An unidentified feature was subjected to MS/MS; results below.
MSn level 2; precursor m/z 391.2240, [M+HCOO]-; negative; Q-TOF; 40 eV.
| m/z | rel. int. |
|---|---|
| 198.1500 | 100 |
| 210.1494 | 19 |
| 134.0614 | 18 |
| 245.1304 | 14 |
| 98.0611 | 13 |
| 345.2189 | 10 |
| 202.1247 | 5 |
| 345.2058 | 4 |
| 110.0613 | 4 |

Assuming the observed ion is [M+HCOO]-, M is 391.2240 - 44.9982 = 346.2258 Da.
18 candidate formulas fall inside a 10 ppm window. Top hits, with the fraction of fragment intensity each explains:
C20H30N2O3 +0.4 ppm, 100%
C13H30N8OS -1.5 ppm, 95%
C13H27FN8O2 +4.9 ppm, 95%
C18H27FN6 -6.7 ppm, 95%
C16H26N8O +8.2 ppm, 95%
Record: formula C20H30N2O3; mass accuracy +0.4 ppm; RDBE 7; chosen by fragment support.
Sub-formulas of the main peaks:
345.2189 C20H29N2O3-, loss of formic acid from the adduct (CH2O2)
245.1304 C14H17N2O2-, loss of C7H14O3
210.1494 C12H20NO2-, loss of C9H11NO3
202.1247 C13H16NO-, loss of C8H15NO4
198.1500 C11H20NO2-, loss of C10H11NO3
134.0614 C8H8NO-, loss of C13H23NO4
98.0611 C5H8NO-, loss of C16H23NO4
Interpreted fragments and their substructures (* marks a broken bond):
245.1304 *NC(=O)C1CCCN(C(=O)c2ccc(C)cc2)C1
210.1494 *CCCC(C*)C(=O)NC(C)(CC)CCO
202.1247 *C1CCCN(C(=O)c2ccc(C)cc2)C1
134.0614 *N(*)C(=O)c1ccc(C)cc1
Which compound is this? N-(1-hydroxy-3-methylpentan-3-yl)-1-(4-methylbenzoyl)piperidine-3-carboxamide, C20H30N2O3, SMILES CCC(C)(CCO)NC(=O)C1CCCN(C(=O)c2ccc(C)cc2)C1.
